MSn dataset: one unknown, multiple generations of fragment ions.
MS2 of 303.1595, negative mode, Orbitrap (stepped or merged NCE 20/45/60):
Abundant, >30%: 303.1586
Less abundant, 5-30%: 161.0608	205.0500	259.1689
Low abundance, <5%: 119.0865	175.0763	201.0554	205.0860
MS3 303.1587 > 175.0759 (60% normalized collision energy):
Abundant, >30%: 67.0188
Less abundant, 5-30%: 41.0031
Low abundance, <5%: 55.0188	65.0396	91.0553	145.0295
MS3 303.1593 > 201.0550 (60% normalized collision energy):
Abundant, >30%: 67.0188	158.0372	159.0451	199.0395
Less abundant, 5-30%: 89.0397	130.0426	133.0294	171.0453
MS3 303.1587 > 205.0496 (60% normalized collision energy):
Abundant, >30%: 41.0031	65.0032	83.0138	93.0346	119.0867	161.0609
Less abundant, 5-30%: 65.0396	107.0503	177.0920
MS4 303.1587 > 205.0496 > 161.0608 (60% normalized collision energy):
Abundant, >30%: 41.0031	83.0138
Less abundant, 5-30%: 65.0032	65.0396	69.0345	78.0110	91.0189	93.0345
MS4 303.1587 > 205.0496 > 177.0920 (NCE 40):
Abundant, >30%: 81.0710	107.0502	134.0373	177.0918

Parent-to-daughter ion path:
C18H23O4- -(C7H12O2)-> C11H11O2-
C18H23O4- -(C6H14O)-> C12H9O3-
C18H23O4- -(C7H14)-> C11H9O4- -(CO2)-> C10H9O2-
Adduct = [M-H]-
Formula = C18H24O4
Class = Benzene and substituted derivatives / Benzoic acids and derivatives
Name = (R)-7-butyl-6,8-dihydroxy-3-[(3E)-pent-3-en-1-yl]-3,4-dihydroisochromen-1-one
Smiles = CC=CCCC1Cc2cc(O)c(CCCC)c(O)c2C(=O)O1
Reported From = Crassocephalum crepidioides
